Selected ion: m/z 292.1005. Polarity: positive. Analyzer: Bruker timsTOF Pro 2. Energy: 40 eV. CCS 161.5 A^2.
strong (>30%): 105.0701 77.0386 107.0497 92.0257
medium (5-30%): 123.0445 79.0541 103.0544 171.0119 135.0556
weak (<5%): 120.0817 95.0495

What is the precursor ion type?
[M+H]+
Q: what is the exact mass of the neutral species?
291.0929
Molecular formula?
C15H17NO3S
Loss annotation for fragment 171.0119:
C8H11N
Can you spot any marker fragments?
77.0386 = phenyl
In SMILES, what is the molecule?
COc1ccc(S(=O)(=O)NCCc2ccccc2)cc1
